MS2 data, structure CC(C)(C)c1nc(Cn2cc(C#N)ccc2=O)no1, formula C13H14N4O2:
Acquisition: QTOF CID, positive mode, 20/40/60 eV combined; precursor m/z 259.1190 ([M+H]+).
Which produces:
259.1191:66 176.0459:7 158.0348:5 139.0868:7 133.0402:9 121.0400:100 105.0450:44 103.0294:38 93.0451:3 84.0813:28 78.0344:12 76.0187:6
